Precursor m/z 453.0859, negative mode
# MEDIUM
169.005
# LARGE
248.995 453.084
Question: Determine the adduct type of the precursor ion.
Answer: [M-H]-
Question: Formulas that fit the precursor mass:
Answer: C23H19ClN2O6 (0.0 ppm), C19H15ClF4N6O (-0.1 ppm), C14H23N4O9PS (+1.9 ppm), C14H28Cl2N2O8S (-2.6 ppm), C14H27ClO12S (+4.4 ppm); 181 CHNOPSFCl formulas within 5 ppm
Question: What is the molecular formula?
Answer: C23H19ClN2O6
Question: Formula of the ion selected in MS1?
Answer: C23H18ClN2O6-
Question: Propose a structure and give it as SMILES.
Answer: Cc1c(CC(=O)NC(Cc2c[nH]c3ccccc23)C(=O)O)c(=O)oc2cc(O)c(Cl)cc12
Question: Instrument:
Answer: Orbitrap ID-X
Question: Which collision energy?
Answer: NCE 20
